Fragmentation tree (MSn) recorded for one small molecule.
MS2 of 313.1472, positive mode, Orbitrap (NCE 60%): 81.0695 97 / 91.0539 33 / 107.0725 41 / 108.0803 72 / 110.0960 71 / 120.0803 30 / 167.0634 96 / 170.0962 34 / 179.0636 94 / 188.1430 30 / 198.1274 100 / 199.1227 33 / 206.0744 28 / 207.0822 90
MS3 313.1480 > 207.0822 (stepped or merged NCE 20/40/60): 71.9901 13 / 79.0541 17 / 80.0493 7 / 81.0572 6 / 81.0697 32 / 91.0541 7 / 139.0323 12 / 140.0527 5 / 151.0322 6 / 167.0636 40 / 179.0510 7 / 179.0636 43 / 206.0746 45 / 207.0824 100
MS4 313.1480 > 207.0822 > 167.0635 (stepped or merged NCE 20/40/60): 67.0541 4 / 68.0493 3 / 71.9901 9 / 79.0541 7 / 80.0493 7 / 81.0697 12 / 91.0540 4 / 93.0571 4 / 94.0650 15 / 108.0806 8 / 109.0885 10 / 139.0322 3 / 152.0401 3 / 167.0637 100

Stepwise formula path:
C17H21N4S+ -(C7H8N)-> C10H13N3S+ -(C2H2N)-> C8H11N2S+
ADDUCT	[M+H]+
FORMULA	C17H20N4S
SMILES	Cc1cccc(NC2=NC(=S)N(CC#N)C23CCCCC3)c1
